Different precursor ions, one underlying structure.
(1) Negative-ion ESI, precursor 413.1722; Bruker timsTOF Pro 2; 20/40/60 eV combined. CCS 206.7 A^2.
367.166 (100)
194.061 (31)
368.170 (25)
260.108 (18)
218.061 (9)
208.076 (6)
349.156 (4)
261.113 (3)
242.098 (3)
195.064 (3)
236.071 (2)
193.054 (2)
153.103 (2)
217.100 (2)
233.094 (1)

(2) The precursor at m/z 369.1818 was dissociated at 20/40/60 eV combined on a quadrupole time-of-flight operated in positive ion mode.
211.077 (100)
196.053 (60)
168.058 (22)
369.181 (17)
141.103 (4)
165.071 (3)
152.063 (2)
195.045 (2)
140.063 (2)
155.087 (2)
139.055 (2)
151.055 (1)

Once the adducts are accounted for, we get 368.1740 from 413.1722 as [M+HCOO]-; 368.1745 from 369.1818 as [M+H]+.
FORMULA	C21H24N2O4
FRAGMENTS	from the [M+HCOO]- precursor, 367.166 C21H23N2O4-, 260.108 C18H14NO-, 218.061 C15H8NO-, 208.076 C14H10NO-, 194.061 C13H8NO-
SMILES	CNC(=O)CC1CN(C(=O)c2ccccc2-c2ccccc2OC)CC1O
NAME	rac-2-[(3R,4S)-4-hydroxy-1-{2'-methoxy-[1,1'-biphenyl]-2-carbonyl}pyrrolidin-3-yl]-N-methylacetamide
